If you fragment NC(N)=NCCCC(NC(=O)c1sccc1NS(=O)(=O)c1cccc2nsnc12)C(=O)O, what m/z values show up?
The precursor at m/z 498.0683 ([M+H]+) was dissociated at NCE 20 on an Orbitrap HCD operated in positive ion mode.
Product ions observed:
strong (>30%): 498.0676 [C17H20N7O5S3+] 175.1190 [C6H15N4O2+]
medium (5-30%): 323.9568 [C11H6N3O3S3+] 201.0982 [C7H13N4O3+] 158.0923 [C6H12N3O2+]
weak (<5%): 255.1143 184.0720 [C7H10N3O3+] 113.0708 [C5H9N2O+] 112.0868 [C5H10N3+] 87.0788 [C3H9N3+] 70.0650 [C4H8N+]
